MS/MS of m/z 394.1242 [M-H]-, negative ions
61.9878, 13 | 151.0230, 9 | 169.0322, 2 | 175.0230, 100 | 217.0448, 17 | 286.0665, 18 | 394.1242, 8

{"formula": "C16H16F3N7O2", "precursor_ion": "C16H15F3N7O2-", "groups": "amide; alcohol; benzene ring; trifluoromethyl", "smiles": "Cc1nc(C(=O)NC(CO)Cc2ccccc2)nn1-c1n[nH]c(C(F)(F)F)n1", "instrument": "Orbitrap ID-X", "collision_energy": "45% (normalized)"}
